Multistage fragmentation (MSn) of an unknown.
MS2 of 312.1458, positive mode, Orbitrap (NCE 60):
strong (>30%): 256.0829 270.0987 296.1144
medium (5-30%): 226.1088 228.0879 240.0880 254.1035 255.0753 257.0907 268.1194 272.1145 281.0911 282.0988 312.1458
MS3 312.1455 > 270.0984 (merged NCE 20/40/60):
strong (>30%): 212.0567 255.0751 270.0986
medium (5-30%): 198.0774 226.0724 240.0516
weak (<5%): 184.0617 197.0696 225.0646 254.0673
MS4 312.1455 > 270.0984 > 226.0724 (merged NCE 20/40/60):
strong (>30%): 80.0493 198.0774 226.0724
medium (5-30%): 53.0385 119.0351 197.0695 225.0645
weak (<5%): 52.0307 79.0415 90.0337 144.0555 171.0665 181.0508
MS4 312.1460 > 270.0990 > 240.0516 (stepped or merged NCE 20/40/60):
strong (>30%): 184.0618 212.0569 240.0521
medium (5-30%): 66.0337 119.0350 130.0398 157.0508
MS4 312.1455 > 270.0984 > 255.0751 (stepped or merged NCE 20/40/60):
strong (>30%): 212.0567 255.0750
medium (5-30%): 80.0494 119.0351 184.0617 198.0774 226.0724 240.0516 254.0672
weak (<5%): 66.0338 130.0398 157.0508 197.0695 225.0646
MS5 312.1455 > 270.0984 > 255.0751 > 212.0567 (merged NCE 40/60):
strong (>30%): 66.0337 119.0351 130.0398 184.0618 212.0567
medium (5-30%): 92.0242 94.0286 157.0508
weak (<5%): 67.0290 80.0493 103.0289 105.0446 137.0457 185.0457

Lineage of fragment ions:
C16H18N5O2+ -(C3H6)-> C13H12N5O2+ -(C2H4O)-> C11H8N5O+
C16H18N5O2+ -(C3H6)-> C13H12N5O2+ -(C2H6)-> C11H6N5O2+
C16H18N5O2+ -(C3H6)-> C13H12N5O2+ -(CH3)-> C12H9N5O2+
What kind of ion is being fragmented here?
[M+H]+
Give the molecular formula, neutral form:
C16H17N5O2
Predicted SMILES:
COc1cc(Nc2ncnc3c2ncn3C2CC2)cc(OC)c1
Compound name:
9-cyclopropyl-N-(3,5-dimethoxyphenyl)-9H-purin-6-amine
